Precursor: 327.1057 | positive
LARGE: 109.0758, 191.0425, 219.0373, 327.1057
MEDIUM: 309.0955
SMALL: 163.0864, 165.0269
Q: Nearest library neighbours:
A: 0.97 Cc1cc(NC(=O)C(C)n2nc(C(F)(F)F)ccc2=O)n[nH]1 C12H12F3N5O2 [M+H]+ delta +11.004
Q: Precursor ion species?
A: [M+H]+
Q: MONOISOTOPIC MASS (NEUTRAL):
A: 326.0991
Q: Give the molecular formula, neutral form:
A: C14H13F3N4O2
Q: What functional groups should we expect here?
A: amide; pyridine; trifluoromethyl
Q: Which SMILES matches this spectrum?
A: Cc1ccc(NC(=O)C(C)n2nc(C(F)(F)F)ccc2=O)nc1
Q: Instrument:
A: Orbitrap ID-X
Q: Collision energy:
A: NCE 20
